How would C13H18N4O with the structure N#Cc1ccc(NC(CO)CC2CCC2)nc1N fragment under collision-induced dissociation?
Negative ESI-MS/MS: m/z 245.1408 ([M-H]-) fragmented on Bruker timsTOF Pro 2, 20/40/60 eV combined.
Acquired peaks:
91.0304 / 31 | 116.0257 / 7 | 118.0415 / 19 | 133.0521 / 100 | 146.0594 / 20 | 157.0520 / 4 | 215.1304 / 22 | 243.1254 / 16 | 245.1409 / 95
